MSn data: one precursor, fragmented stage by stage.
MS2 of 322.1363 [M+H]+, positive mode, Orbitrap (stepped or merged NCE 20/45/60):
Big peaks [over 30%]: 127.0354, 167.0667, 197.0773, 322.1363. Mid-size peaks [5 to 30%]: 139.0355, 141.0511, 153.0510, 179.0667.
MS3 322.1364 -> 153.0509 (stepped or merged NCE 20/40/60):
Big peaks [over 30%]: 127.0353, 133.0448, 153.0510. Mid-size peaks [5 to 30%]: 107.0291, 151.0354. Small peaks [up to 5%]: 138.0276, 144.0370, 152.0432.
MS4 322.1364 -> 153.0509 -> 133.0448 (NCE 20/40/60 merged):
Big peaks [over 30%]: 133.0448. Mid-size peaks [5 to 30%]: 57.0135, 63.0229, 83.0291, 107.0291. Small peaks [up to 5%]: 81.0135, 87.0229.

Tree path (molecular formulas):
C16H18F2N3O2+ -(C7H11N3O2)-> C9H7F2+ -(FH)-> C9H6F+
Formula: C16H17F2N3O2
Smiles: Cn1cc(NC(=O)C2(c3ccc(F)cc3F)CCOCC2)cn1
